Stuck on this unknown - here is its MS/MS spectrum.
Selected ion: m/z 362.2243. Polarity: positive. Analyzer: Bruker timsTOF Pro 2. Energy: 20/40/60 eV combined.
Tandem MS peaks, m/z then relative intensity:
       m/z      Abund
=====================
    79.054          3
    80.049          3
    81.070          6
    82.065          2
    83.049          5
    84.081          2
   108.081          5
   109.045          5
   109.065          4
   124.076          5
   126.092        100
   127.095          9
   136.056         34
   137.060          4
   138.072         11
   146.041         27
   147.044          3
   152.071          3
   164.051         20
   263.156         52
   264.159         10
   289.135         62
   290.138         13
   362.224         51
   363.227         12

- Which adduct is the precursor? [M+H]+
- Anyone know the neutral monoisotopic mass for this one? 361.2166
- What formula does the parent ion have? C20H29FN3O2+
- Annotated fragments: 289.135 C16H18FN2O2+; 263.156 C15H20FN2O+; 126.092 C7H12NO+
- What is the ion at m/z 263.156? C15H20FN2O+
- Loss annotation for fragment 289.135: C4H11N
- Diagnostic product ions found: 109.045 = fluorobenzyl
- Candidate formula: C20H28FN3O2
- What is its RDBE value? 8
- Substructures: amide, urea, benzene ring, piperidine, aryl fluoride
- Structural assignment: N1(C(=O)NCC(C)C)CCCC(CC(=O)N2CCc3cc(F)ccc32)C1
